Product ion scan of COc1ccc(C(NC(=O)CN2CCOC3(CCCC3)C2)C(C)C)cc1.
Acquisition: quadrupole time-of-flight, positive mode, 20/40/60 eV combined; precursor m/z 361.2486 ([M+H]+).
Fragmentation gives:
> 163.1124 1.00 C11H15O+
> 121.0655 0.91 C8H9O+
> 361.2495 0.28 C21H33N2O3+
> 135.0811 0.08 C9H11O+
> 91.0547 0.07 C7H7+
> 154.1233 0.06 C9H16NO+
> 109.0653 0.03 C7H9O+
> 77.0387 0.03 C6H5+
